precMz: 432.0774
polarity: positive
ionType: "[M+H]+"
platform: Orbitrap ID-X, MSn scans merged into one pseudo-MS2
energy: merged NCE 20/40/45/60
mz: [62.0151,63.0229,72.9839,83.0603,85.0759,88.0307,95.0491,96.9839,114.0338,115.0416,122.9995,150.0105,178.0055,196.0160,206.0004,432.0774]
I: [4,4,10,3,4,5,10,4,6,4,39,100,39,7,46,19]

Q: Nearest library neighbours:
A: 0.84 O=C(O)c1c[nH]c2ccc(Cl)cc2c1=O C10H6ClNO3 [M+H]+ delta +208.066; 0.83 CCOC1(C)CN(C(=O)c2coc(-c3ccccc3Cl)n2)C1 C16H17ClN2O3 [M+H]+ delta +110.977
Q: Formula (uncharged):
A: C20H18ClN3O4S
Q: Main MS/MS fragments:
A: 206.0004 C10H5ClNO2+, 178.0055 C9H5ClNO+, 150.0105 C8H5ClN+, 115.0416 C8H5N+, 114.0338 C8H4N+, 85.0759 C4H9N2+
Q: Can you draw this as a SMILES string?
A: O=C(c1cc(=O)[nH]c2ccc(Cl)cc12)N1CCN(S(=O)(=O)c2ccccc2)CC1
